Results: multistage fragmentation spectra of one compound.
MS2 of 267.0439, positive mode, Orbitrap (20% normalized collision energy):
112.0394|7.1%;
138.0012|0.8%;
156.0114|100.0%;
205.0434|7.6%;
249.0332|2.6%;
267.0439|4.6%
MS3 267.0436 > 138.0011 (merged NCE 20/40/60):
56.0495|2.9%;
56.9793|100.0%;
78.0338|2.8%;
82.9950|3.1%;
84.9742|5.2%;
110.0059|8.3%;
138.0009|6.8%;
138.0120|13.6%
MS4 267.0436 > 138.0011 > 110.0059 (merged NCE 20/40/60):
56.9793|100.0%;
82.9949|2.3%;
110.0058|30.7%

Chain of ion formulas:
C11H11N2O4S+ -(C5H7NO3)-> C6H4NOS+ -(CO)-> C5H4NS+
Q: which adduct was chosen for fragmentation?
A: [M+H]+
Q: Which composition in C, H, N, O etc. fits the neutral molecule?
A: C11H10N2O4S
Q: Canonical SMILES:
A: O=C(O)c1csc(CCNC(=O)c2ccco2)n1
